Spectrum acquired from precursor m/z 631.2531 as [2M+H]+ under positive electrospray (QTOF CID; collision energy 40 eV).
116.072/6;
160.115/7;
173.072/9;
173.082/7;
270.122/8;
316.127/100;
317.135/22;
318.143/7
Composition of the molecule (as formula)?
C16H17N3O4
For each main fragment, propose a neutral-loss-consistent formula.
316.127 C16H18N3O4+, 270.122 C15H16N3O2+, 173.072 C10H9N2O+
Contained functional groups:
carboxylic acid, amide, benzene ring, pyrrolidine
2D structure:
Cn1nc(CC(=O)N2CCCC2C(=O)O)c2ccccc2c1=O
